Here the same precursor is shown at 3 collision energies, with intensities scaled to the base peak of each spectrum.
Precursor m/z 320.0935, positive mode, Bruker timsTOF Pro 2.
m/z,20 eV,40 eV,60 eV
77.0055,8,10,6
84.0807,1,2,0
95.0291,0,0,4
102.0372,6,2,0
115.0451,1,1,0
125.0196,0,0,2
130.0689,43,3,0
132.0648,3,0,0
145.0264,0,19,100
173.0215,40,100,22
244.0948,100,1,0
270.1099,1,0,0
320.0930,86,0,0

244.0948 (C12H13F3NO+) rules the low-energy spectrum, and 145.0264 (C7H4F3+) rules the high-energy one.
adduct: [M+H]+
fragments: 244.0948 C12H13F3NO+; 173.0215 C8H4F3O+; 145.0264 C7H4F3+; 130.0689 C6H12NS+; 77.0055 C2H5OS+
formula: C14H16F3NO2S
smiles: CC1(C)CN(C(=O)c2cccc(C(F)(F)F)c2)CCS1=O
